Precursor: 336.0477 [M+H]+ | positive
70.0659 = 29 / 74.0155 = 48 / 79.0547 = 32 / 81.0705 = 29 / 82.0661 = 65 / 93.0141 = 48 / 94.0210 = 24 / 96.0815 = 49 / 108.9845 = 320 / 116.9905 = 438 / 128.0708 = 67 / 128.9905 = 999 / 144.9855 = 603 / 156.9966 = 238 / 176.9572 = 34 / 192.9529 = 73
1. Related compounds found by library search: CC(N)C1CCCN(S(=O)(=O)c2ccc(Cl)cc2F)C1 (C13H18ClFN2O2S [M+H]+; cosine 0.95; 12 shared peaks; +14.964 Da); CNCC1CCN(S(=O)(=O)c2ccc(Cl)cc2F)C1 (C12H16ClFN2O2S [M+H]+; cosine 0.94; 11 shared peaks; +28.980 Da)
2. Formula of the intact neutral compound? C13H15ClFNO4S
3. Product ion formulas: 192.9529 C6H3ClFO2S+; 128.9905 C6H3ClF+; 108.9845 C6H2Cl+
4. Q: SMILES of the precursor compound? CC1C(C(=O)O)CCCN1S(=O)(=O)c1ccc(Cl)cc1F
5. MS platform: Bruker timsTOF Pro 2
6. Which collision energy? 60 eV
7. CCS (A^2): 164.6
